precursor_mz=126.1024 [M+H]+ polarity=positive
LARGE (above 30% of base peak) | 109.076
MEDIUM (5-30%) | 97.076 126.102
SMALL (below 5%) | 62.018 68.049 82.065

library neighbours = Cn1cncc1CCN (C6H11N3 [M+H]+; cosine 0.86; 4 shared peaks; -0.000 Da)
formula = C6H11N3
fragments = 109.076 C6H9N2+; 97.076 C5H9N2+
class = Amines
np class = Alkaloids > Histidine alkaloids > Imidazole alkaloids
name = 1-Methylhistamine
smiles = Cn1cnc(CCN)c1
main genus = Homo
instrument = Orbitrap ID-X
collision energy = NCE 20%
